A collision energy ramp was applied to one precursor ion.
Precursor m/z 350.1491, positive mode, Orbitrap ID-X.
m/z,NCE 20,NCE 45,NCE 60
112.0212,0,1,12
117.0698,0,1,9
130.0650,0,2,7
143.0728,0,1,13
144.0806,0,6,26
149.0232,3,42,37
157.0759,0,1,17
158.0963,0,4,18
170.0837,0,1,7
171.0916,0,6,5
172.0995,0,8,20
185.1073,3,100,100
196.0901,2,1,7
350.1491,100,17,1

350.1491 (C20H20N3O3+) is most intense at low collision energy but is overtaken by 185.1073 (C12H13N2+) at high collision energy.
{"adduct": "[M+H]+", "formula": "C20H19N3O3", "smiles": "Cn1nccc1-c1ccc(CCNC(=O)c2ccc3c(c2)OCO3)cc1", "name": "N-{2-[4-(1-methyl-1H-pyrazol-5-yl)phenyl]ethyl}-2H-1,3-benzodioxole-5-carboxamide"}
